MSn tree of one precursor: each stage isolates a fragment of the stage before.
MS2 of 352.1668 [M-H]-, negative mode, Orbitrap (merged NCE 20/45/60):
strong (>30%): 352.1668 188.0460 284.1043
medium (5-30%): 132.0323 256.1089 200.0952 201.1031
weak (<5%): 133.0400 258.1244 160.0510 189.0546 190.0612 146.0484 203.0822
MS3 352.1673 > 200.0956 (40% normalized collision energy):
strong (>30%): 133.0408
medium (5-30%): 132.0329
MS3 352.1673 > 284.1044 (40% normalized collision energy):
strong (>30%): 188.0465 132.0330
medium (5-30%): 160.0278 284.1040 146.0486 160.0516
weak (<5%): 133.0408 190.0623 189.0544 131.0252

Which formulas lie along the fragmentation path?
C20H22N3O3- -(C8H10NO2)-> C12H12N2O-
C20H22N3O3- -(C5H8)-> C15H14N3O3-
1. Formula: C20H23N3O3
2. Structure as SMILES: Cc1ccoc1CN(C)C(=O)c1ccc2c(c1)[nH]c(=O)n2C1CCCC1
